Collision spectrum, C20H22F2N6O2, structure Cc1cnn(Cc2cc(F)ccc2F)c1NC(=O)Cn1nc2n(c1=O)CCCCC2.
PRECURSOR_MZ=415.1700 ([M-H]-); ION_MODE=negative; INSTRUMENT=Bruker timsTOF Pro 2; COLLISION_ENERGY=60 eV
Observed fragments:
S 30-100%: 174.073 [C11H9FN-], 202.079 [C11H9FN3-], 152.083 [C7H10N3O-], 122.037, 186.048, 200.063 [C11H7FN3-]
M 5-30%: 134.041, 158.041, 79.031, 234.097, 187.056, 163.065, 148.054
W 0-5%: 77.015 [C4HN2-], 106.042, 97.020
